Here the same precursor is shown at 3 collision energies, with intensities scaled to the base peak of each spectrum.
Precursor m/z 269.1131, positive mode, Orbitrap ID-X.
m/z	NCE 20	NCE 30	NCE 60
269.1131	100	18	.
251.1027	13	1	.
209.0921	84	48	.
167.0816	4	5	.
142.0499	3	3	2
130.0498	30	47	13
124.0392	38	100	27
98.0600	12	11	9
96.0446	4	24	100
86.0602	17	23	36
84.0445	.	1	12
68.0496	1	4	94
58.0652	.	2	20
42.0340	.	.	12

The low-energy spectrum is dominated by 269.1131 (C12H17N2O5+), the high-energy spectrum by 96.0446 (C5H6NO+).
ADDUCT: [M+H]+
FRAGMENTS: 251.1027 C12H15N2O4+, 209.0921 C10H13N2O3+, 130.0498 C5H8NO3+, 124.0392 C6H6NO2+, 98.0600 C5H8NO+, 96.0446 C5H6NO+, 86.0602 C4H8NO+, 84.0445 C4H6NO+
FORMULA: C12H16N2O5
SMILES: Cc1nc(C)c(C(=O)N2CCOCC2CC(=O)O)o1
